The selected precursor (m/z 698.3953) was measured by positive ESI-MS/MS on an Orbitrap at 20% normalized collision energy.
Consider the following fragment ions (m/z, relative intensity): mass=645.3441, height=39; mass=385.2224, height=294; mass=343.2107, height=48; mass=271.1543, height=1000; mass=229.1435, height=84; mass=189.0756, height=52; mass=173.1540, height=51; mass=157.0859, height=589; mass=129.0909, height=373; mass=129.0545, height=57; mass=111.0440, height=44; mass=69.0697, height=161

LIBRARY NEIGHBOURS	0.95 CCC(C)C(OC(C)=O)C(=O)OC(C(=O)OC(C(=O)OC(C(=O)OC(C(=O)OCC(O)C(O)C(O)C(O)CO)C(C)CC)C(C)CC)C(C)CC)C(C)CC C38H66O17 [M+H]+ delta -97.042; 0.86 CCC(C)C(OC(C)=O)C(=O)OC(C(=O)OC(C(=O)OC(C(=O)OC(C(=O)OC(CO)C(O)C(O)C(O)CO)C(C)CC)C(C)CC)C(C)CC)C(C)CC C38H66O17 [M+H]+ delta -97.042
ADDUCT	[M+NH4]+
FORMULA	C32H56O15
PRECURSOR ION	C32H60NO15+
FRAGMENTS	271.1543 C14H23O5+, 157.0859 C8H13O3+, 129.0909 C7H13O2+
RDBE	5
CLASS	Depsipeptides
SMILES	CCC(C)C(OC(C)=O)C(=O)OC(C(=O)OC(C(=O)OC(C(=O)OCC(O)C(O)C(O)C(O)CO)C(C)CC)C(C)CC)C(C)CC
